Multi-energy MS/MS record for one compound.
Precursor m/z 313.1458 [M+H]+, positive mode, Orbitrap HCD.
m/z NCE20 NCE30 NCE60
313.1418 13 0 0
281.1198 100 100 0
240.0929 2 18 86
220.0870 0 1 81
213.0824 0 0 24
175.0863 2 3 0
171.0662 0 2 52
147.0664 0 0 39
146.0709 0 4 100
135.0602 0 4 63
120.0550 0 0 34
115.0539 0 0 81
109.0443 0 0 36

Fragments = 281.1198 C16H14FN4+, 171.0662 C9H7N4+, 147.0664 C7H7N4+, 135.0602 C9H8F+, 115.0539 C9H7+, 109.0443 C7H6F+
Formula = C17H17FN4O
Smiles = COC(C)(CNc1ncnc2ncccc12)c1ccccc1F
Name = N-[2-(2-Fluorophenyl)-2-methoxypropyl]pyrido[2,3-d]pyrimidin-4-amine
